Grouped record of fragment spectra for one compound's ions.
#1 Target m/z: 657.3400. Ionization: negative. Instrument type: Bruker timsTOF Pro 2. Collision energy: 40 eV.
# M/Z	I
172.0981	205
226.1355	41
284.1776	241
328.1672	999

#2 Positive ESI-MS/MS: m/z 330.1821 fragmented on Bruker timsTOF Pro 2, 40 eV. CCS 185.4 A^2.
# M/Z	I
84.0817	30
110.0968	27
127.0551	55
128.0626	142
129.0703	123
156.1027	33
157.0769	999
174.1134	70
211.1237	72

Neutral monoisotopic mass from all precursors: 329.1736 from 657.3400 as [2M-H]-; 329.1748 from 330.1821 as [M+H]+.
{"formula": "C18H23N3O3", "fragments": "from the [M+H]+ precursor, 211.1237 C14H15N2+; 174.1134 C8H16NO3+; 157.0769 C10H9N2+; 156.1027 C8H14NO2+", "smiles": "OC(=O)CC1CN(Cc2cc(-c3ccccc3)n[nH]2)CC(C)(C)O1"}
